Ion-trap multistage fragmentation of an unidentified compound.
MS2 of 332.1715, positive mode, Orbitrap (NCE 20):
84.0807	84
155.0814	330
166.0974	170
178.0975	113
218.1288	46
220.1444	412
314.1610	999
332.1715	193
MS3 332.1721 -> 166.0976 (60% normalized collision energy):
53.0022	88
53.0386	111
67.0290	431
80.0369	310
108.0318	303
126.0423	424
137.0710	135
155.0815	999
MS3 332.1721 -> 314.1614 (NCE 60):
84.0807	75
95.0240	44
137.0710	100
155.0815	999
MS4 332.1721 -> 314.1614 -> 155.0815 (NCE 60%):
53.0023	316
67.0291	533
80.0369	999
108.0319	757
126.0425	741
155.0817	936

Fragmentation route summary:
C16H22N5O3+ -(C8H10N2O2)-> C8H12N3O+
C16H22N5O3+ -(H2O)-> C16H20N5O2+ -(C9H9N3)-> C7H11N2O2+
Adduct	[M+H]+
Formula	C16H21N5O3
Smiles	CCCc1cc(C(=O)N2CCC(n3cc(C(=O)O)cn3)CC2)n[nH]1
